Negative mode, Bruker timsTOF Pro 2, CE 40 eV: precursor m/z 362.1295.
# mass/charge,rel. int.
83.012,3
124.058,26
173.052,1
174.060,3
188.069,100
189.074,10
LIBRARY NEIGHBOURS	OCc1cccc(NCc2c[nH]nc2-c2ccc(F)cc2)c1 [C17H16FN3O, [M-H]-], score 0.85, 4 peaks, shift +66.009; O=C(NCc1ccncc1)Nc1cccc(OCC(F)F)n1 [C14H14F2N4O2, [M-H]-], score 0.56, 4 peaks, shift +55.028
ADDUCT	[M-H]-
FORMULA	C19H17F4N3
SMILES	Fc1ccc(-c2n[nH]cc2CNc2ccc(CCC(F)(F)F)cc2)cc1
